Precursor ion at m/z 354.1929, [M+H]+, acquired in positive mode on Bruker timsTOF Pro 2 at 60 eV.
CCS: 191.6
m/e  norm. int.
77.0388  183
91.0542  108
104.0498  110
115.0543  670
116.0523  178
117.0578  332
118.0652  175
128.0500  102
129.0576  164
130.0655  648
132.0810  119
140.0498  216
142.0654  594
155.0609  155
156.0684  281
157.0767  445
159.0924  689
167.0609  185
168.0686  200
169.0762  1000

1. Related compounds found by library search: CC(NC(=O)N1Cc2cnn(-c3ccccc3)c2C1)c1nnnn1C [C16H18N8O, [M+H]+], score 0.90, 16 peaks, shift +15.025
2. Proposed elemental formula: C19H23N5O2
3. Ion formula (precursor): C19H24N5O2+
4. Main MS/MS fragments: 169.0762 C11H9N2+; 168.0686 C11H8N2+; 167.0609 C11H7N2+; 159.0924 C10H11N2+; 157.0767 C10H9N2+; 156.0684 C10H8N2+; 142.0654 C10H8N+; 140.0498 C10H6N+
5. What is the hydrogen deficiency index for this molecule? 11
6. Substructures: lactam, urea, benzene ring, pyrazole
7. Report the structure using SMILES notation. CN1CCC(CNC(=O)N2Cc3cnn(-c4ccccc4)c3C2)CC1=O
